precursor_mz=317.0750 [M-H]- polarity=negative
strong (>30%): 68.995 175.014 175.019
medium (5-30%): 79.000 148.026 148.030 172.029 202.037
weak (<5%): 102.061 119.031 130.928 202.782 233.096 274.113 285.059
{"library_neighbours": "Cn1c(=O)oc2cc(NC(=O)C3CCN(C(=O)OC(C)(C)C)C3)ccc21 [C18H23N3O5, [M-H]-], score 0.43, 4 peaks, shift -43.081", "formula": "C13H13F3N2O4", "fragments": "175.014 C8H3N2O3-; 119.031 C5H5F2O-; 79.000 C2HF2O-; 68.995 CF3-", "groups": "amide; benzene ring; trifluoromethyl", "smiles": "Cn1c(=O)oc2cc(NC(=O)CCOCC(F)(F)F)ccc21", "instrument": "Bruker timsTOF Pro 2", "collision_energy": "60 eV", "ccs": "181.1"}
